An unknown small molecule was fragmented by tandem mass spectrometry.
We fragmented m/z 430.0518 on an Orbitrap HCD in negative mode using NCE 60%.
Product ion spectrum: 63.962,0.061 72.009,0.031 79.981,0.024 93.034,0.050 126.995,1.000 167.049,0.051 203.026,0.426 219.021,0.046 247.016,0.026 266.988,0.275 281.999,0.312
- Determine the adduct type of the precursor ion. [M-H]-
- Composition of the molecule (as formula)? C21H18ClNO5S
- Which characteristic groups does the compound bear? carboxylic acid; sulfonamide; benzene ring; aryl chloride
- Predicted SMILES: O=C(O)C(Cc1ccccc1)NS(=O)(=O)c1ccc(Oc2ccccc2Cl)cc1
